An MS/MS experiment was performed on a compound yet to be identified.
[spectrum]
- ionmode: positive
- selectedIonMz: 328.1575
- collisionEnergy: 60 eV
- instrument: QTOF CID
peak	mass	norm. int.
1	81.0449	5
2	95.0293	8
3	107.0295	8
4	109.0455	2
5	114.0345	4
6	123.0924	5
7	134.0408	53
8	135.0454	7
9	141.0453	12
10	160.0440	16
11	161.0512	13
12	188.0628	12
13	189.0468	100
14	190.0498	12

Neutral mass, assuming [M+H]+: 328.1575 - 1.0073 = 327.1502 Da.
10 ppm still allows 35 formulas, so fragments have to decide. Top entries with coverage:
C17H18FN5O +2.1 ppm, 92%
C10H26N5O3PS +2.5 ppm, 87%
C9H25N7O2S2 -2.7 ppm, 78%
Assigning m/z 109.0455 as C7H6F+ works for C17H18FN5O; the same peak has no subformula in C10H26N5O3PS.
Going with C17H18FN5O here - most fragments fit it, +2.1 ppm off, RDBE 11.
Taking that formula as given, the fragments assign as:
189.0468 C10H6FN2O+, loss of C7H13N3
188.0628 C10H7FN3+, loss of C7H12N2O
161.0512 C9H6FN2+, loss of C8H13N3O
160.0440 C9H5FN2+, loss of C8H14N3O
95.0293 C6H4F+, loss of C11H15N5O
81.0449 C4H5N2+, loss of C13H14FN3O
Here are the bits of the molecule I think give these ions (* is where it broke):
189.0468 *C(=O)c1ccn(-c2ccc(F)cc2)n1
161.0512 *c1ccn(-c2ccc(F)cc2)n1
160.0440 *c1ccn(-c2ccc(F)cc2)n1
95.0293 *c1ccc(F)cc1
The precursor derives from 1-(4-fluorophenyl)-N-[2-methyl-3-(1H-pyrazol-1-yl)propyl]-1H-pyrazole-3-carboxamide (C17H18FN5O), SMILES C(NC(=O)c1ccn(-c2ccc(F)cc2)n1)C(C)Cn1cccn1.
Isomeric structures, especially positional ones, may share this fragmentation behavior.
